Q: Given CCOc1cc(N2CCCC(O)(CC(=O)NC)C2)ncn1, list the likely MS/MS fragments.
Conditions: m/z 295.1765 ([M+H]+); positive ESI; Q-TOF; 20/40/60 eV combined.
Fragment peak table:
295.1770 100 C14H23N4O3+
277.1664 30 C14H21N4O2+
249.1351 8 C12H17N4O2+
246.1241 5 C13H16N3O2+
222.1240 21 C11H16N3O2+
218.1294 11 C12H16N3O+
218.0928 6 C11H12N3O2+
194.0932 46 C9H12N3O2+
190.0981 37 C10H12N3O+
152.0832 4 C7H10N3O+
149.0718 8 C8H9N2O+
138.0915 6 C8H12NO+
138.0666 3 C6H8N3O+
124.0512 10 C5H6N3O+
96.0808 17 C6H10N+
95.0242 3 C4H3N2O+
